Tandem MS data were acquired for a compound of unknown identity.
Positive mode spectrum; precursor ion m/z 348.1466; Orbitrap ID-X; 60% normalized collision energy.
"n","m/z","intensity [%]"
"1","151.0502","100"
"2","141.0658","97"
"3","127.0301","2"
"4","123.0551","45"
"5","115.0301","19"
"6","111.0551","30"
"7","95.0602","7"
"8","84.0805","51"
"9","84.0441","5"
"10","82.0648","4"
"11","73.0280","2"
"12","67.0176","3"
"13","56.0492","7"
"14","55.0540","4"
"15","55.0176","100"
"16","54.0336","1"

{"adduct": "[M+H]+", "neutral_mass": "347.1394", "precursor_ion": "C16H19FN5O3+", "fragments": "151.0502 C7H7N2O2+; 123.0551 C6H7N2O+; 115.0301 C4H4FN2O+; 111.0551 C5H7N2O+; 95.0602 C5H7N2+; 84.0805 C5H10N+; 56.0492 C3H6N+; 55.0176 C3H3O+", "diagnostic_ions": "84.0805 = tetrahydropyridinium (piperidine type)", "formula": "C16H18FN5O3", "rdbe": "10", "groups": "amide, piperidine, pyrimidine, aryl fluoride", "smiles": "Cc1cc(=O)n(CC(=O)N2CCC(Oc3ncc(F)cn3)CC2)cn1"}
